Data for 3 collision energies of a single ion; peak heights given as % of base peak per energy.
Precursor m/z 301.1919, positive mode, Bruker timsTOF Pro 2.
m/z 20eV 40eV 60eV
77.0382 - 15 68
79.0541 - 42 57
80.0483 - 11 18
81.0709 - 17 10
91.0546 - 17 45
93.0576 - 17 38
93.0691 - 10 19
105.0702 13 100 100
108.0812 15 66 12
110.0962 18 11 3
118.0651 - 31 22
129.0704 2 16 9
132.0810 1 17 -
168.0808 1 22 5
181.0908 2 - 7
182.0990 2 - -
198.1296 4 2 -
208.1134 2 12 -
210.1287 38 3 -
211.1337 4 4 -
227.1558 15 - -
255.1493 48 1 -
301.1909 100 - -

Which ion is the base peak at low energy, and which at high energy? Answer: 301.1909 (C18H25N2O2+) and 105.0702 (C8H9+), respectively.
How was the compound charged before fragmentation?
[M+H-H2O]+
Neutral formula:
C18H26N2O3
Which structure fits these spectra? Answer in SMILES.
CCOCc1ccccc1CNC(=O)CN1CC(O)C2(CC2)C1
